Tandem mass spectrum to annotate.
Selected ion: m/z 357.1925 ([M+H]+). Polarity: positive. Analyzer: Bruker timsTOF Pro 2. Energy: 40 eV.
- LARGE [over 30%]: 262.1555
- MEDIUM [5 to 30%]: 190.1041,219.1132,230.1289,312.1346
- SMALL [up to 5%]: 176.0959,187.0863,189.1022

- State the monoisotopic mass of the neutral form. 356.1848
- Elemental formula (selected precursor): C19H25N4O3+
- Fragmentation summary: 312.1346 C17H18N3O3+, 262.1555 C14H20N3O2+, 230.1289 C13H16N3O+, 219.1132 C12H15N2O2+, 187.0863 C11H11N2O+
- Peak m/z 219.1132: C12H15N2O2+
- From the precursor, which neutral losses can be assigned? C2H7N (dimethylamine or ethylamine) to 312.1346
- Which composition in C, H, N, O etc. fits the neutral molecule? C19H24N4O3
- Calc. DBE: 10
- Contained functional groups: amide; methoxy; aniline nitrogen; pyridine; pyrrolidine
- Give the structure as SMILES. COC1CC(COc2cccnc2)N(c2ccc(C(=O)N(C)C)cn2)C1
